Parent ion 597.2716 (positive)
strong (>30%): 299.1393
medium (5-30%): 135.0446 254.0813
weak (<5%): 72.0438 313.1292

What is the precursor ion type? [2M+H]+. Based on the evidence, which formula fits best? C17H18N2O3. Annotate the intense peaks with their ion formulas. 299.1393 C17H19N2O3+, 254.0813 C15H12NO3+, 135.0446 C8H7O2+. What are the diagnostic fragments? 135.0446 = methylenedioxybenzyl or methoxybenzoyl. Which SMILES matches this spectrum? c1(C(=O)N(C)C)ccc(NC(=O)c2ccc(OC)cc2)cc1. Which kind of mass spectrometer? Bruker timsTOF Pro 2. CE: 20/40/60 eV combined. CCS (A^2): 247.8.
